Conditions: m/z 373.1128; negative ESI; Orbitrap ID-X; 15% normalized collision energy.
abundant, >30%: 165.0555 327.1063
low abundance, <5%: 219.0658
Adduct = [M+HCOO]-
Formula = C15H20O8
Fragments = 327.1063 C15H19O8-; 165.0555 C9H9O3-
Rdbe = 6
Class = Organooxygen compounds / Carbohydrates and carbohydrate conjugates
Smiles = CC(=O)c1c(C)cc(OC2OC(CO)C(O)C(O)C2O)cc1O
